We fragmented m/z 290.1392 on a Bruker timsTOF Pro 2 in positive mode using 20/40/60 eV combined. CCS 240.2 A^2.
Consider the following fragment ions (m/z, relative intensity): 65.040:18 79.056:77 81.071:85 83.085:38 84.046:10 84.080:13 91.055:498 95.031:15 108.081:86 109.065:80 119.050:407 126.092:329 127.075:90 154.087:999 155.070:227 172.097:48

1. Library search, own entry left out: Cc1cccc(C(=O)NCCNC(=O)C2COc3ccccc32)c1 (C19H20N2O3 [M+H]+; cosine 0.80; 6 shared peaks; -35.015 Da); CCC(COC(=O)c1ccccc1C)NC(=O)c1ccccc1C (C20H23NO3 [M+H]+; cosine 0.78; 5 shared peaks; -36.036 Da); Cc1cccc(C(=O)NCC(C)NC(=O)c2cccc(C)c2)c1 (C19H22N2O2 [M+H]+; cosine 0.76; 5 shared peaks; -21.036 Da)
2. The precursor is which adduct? [M+H]+
3. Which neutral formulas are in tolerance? C16H19NO4 (+1.8 ppm), C9H16F5N5 (-2.3 ppm), C9H16FN7O3 (+7.1 ppm); 22 CHNOPSFCl formulas within 10 ppm
4. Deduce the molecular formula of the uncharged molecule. C16H19NO4
5. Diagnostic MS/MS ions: 91.055 = benzyl/tropylium
6. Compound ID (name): 2-[(2,3-dihydro-1-benzofuran-3-yl)carbamoyl]cyclohexane-1-carboxylic acid
7. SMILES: O=C(O)C1CCCCC1C(=O)NC1COc2ccccc21
